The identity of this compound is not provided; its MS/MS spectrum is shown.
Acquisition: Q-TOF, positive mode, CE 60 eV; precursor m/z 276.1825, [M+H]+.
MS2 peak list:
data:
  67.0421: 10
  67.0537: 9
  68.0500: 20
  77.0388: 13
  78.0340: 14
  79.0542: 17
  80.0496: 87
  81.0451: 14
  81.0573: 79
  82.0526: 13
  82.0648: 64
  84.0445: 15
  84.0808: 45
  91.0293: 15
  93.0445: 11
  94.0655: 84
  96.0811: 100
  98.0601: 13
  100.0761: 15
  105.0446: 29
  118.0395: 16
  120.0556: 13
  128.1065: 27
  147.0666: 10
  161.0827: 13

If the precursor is [M+H]+, then M = 276.1825 - 1.0073 = 275.1752 Da.
7 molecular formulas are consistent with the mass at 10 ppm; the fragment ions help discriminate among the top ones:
C11H22FN5O2 -1.9 ppm, 82%
C14H21N5O +2.2 ppm, 100%
C12H26N3O2P -3.8 ppm, 84%
Top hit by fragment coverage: C14H21N5O [+2.2 ppm, RDBE 7]
My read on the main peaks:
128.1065 C7H14NO+, loss of C7H8N4
105.0446 C6H5N2+, loss of C8H17N3O
96.0811 C6H10N+, loss of C8H12N4O
94.0655 C6H8N+, loss of C8H14N4O
84.0808 C5H10N+, loss of C9H12N4O
82.0648 C5H8N+, loss of C9H14N4O
81.0573 C5H7N+, loss of C9H15N4O
80.0496 C5H6N+, loss of C9H16N4O
68.0500 C4H6N+, loss of C10H16N4O
Fragmentation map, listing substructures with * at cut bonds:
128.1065 *CC1CC(OC)CN1C
96.0811 *CC1CC(*)CN1C
94.0655 *CC1CC(*)CN1C
84.0808 *C1CC(*)N(C)C1
Identified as COC1CC(CN(C)c2nc(C)cc(C#N)n2)N(C)C1 (molecular formula C14H21N5O).
